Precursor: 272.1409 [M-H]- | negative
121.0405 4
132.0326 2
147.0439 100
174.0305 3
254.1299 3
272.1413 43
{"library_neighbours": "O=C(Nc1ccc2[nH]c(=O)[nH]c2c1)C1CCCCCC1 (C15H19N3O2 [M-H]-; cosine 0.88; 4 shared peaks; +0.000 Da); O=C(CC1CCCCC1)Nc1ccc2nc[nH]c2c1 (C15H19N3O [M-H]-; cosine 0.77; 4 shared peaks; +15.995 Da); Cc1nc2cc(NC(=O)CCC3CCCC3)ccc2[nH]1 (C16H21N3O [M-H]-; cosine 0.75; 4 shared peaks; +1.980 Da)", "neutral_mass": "273.1477", "formula": "C15H19N3O2", "precursor_ion": "C15H18N3O2-", "smiles": "O=C(CC1CCCCC1)Nc1ccc2[nH]c(=O)[nH]c2c1", "instrument": "Bruker timsTOF Pro 2", "collision_energy": "40 eV", "ccs": "172.9"}
